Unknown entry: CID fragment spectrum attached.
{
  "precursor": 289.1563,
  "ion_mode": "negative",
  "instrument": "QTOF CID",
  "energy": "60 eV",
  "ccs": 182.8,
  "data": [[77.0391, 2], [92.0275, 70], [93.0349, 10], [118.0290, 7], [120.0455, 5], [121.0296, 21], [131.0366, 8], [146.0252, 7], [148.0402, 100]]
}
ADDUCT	[M-H]-
NEUTRAL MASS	290.1630
PRECURSOR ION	C16H21N2O3-
FORMULA	C16H22N2O3
RDBE	7
SMILES	NC(=O)CNC(=O)c1cccc(OCC2CCCCC2)c1
